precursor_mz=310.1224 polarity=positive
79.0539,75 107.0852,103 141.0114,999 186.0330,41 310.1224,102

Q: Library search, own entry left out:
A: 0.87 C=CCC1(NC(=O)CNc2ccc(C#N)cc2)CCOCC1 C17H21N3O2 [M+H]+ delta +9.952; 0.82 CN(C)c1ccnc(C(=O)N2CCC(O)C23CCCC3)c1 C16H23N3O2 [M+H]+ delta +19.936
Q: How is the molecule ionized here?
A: [M+H]+
Q: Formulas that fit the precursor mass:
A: C22H15NO (-0.8 ppm), C14H19N3O3S (+1.3 ppm), C12H21FNO5P (+3.2 ppm); 21 CHNOPSFCl formulas within 5 ppm
Q: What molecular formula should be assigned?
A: C14H19N3O3S
Q: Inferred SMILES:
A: Cc1ncc(NC(=O)C(=O)NC2CC3CC(CO)CC32)s1
Q: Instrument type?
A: Orbitrap ID-X
Q: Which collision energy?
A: 30% (normalized)
